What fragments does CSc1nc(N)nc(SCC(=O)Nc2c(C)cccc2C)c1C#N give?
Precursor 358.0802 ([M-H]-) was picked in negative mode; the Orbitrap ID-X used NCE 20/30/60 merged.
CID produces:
mz,intensity,formula
65.0139,252,
90.0091,221,
148.9919,55,C5HN4S-
163.0075,215,C6H3N4S-
181.0180,229,
183.9997,43,C6H6N3S2-
195.9873,50,
196.9950,373,C6H5N4S2-
211.0108,151,C7H7N4S2-
236.0928,56,
284.0966,999,C14H14N5S-
358.0795,162,C16H16N5OS2-
